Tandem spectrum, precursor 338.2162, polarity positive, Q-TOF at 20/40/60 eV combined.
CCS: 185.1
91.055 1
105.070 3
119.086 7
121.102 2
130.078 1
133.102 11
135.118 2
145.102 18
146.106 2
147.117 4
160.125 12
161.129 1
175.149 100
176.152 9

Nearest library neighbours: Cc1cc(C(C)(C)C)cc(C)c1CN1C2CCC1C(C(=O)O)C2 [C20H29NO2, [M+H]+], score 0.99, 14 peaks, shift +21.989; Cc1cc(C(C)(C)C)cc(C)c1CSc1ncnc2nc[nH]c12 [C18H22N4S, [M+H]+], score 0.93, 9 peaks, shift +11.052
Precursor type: [M+H]+
Enter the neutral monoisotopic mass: 337.2076
Based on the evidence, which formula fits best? C19H31NO2S
Assign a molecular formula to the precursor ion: C19H32NO2S+
What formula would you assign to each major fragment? 175.149 C13H19+, 160.125 C12H16+, 147.117 C11H15+, 145.102 C11H13+, 119.086 C9H11+
Compound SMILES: Cc1cc(C(C)(C)C)cc(C)c1CN1CCS(=O)(=O)CCC1C
Identity: 4-[(4-tert-butyl-2,6-dimethylphenyl)methyl]-5-methyl-1lambda6,4-thiazepane-1,1-dione
